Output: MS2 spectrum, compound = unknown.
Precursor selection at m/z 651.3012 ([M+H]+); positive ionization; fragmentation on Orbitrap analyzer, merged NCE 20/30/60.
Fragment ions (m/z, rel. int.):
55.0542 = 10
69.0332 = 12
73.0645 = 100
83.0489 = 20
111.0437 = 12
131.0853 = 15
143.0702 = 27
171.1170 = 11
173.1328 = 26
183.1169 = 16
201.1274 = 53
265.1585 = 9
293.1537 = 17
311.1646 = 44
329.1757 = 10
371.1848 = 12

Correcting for [M+H]+, the parent compound comes out at 651.3012 - 1.0073 = 650.2939 Da.
Formula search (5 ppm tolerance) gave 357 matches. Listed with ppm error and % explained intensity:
C33H46O13 +0.1 ppm, 100%
C33H37F3N8O3 -0.2 ppm, 100%
C36H49Cl2FO5 -0.3 ppm, 100%
C28H43N8O8P -0.3 ppm, 100%
C27H39FN10O8 +0.4 ppm, 100%
Result: C33H46O13 (+0.1 ppm, RDBE 11). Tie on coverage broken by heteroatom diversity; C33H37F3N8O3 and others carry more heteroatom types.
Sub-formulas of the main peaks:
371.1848 C22H27O5+, loss of C11H20O8
143.0702 C7H11O3+, loss of C26H36O10
131.0853 C10H11+, loss of C23H36O13
111.0437 C6H7O2+, loss of C27H40O11
83.0489 C5H7O+, loss of C28H40O12
73.0645 C4H9O+, loss of C29H38O12
69.0332 C4H5O+, loss of C29H42O12
Give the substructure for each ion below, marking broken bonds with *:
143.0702 *C(=O)C(C)(CC)OC(C)=O
111.0437 *C1CC2C=COC2O1
73.0645 *OC(*)(C)CC
69.0332 *C1C=COC1*
Which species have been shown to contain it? Volkameria inermis
Hit: Clerodendrin b acetate, C33H46O13, O=C(OC1C(OC(C)=O)CC2C(C)(C3CC4C=COC4O3)C(C)CC(OC(C)=O)C2(COC(C)=O)C12CO2)C(C)(CC)OC(C)=O
